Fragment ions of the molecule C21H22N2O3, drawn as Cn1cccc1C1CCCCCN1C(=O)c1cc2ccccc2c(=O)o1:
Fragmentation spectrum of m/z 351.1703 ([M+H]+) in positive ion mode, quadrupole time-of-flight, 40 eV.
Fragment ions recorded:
Low abundance, ≤ 5 %: 79.055
Less abundant, 5–30 %: 214.123 / 134.097 / 121.094 / 120.081 / 117.034 / 89.039 / 81.071
Abundant, > 30 %: 162.128 / 145.029 / 108.081 / 94.066
